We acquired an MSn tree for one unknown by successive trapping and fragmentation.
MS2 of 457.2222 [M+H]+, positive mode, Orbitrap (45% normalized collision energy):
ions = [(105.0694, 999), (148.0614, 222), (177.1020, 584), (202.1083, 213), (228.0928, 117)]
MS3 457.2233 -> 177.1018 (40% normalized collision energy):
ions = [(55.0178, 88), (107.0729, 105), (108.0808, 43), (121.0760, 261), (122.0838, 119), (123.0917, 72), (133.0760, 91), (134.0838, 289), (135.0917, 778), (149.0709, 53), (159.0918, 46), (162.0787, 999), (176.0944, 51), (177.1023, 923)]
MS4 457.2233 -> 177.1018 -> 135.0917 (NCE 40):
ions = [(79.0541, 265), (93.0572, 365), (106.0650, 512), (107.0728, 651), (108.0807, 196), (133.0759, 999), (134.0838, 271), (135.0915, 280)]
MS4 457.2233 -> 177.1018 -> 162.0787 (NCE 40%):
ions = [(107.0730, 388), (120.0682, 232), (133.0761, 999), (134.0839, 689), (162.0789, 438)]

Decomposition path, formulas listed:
C27H29N4O3+ -(C17H16N2O2)-> C10H13N2O+ -(C2H2O)-> C8H11N2+
C27H29N4O3+ -(C17H16N2O2)-> C10H13N2O+ -(CH3)-> C9H10N2O+
{"formula": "C27H28N4O3", "smiles": "Cc1ccc(CNC(=O)c2cccc(CNC(=O)Nc3ccc4c(c3)CCC(=O)N4C)c2)cc1"}
